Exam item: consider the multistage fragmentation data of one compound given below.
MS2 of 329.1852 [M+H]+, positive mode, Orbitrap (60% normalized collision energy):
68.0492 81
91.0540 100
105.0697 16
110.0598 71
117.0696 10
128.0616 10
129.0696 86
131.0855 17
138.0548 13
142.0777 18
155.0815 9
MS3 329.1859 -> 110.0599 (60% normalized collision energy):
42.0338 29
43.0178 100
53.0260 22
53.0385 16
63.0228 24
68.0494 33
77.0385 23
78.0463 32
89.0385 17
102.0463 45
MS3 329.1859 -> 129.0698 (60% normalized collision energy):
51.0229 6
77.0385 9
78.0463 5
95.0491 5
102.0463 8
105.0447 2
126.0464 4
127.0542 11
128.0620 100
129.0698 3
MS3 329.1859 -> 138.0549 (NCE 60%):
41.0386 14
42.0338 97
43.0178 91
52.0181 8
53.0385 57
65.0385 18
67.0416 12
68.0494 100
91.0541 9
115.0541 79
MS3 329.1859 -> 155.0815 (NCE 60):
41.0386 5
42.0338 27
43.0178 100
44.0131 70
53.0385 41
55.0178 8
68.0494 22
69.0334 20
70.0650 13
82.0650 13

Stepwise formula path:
C19H25N2O3+ -(C13H17NO2)-> C6H8NO+
C19H25N2O3+ -(C9H16N2O3)-> C10H9+
C19H25N2O3+ -(C12H17NO)-> C7H8NO2+
C19H25N2O3+ -(C12H14O)-> C7H11N2O2+
Q: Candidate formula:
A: C19H24N2O3
Q: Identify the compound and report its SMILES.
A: Cc1noc(C)c1CC(=O)NCC1(c2ccccc2)CCOCC1
